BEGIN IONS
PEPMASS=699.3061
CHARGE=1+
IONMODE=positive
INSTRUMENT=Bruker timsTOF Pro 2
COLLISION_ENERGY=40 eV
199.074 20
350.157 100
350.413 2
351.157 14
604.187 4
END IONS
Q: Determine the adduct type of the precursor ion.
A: [2M+H]+
Q: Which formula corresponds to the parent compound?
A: C19H21F2NO3
Q: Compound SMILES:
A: Cc1oc(-c2ccccc2)c(C(=O)N2CCC(O)(C(F)F)CC2)c1C
Q: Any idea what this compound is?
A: 4-(difluoromethyl)-1-(4,5-dimethyl-2-phenylfuran-3-carbonyl)piperidin-4-ol
